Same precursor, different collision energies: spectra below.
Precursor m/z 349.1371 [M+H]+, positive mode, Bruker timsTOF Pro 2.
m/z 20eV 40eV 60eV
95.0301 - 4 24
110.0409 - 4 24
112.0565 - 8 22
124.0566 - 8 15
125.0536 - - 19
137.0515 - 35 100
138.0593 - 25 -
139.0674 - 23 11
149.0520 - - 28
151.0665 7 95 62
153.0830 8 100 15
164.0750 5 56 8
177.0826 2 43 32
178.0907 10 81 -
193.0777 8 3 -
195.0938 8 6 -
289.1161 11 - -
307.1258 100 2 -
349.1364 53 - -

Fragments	307.1258 C16H17F2N2O2+, 289.1161 C16H15F2N2O+, 177.0826 C10H10FN2+, 151.0665 C8H8FN2+, 138.0593 C7H7FN2+
Formula	C18H18F2N2O3
Smiles	O=C1CCN(CC(O)COc2ccc(F)cc2)c2ccc(F)cc2N1
